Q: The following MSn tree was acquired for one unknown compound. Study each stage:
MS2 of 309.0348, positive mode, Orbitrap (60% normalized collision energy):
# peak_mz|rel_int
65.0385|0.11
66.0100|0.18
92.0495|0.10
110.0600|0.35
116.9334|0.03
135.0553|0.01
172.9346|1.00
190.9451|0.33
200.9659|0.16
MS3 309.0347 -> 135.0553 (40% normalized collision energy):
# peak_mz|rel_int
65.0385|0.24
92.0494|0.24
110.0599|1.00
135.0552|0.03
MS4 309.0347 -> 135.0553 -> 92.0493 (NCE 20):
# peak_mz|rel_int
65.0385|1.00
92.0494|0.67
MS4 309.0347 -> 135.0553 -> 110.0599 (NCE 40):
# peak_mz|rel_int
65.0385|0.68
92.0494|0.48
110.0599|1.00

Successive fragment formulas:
C12H14BrN4O+ -(C5H7BrN2)-> C7H7N2O+ -(CHNO)-> C6H6N+
ADDUCT	[M+H]+
FORMULA	C12H13BrN4O
SMILES	CCn1ncc(Br)c1C(=O)NCc1ccccn1
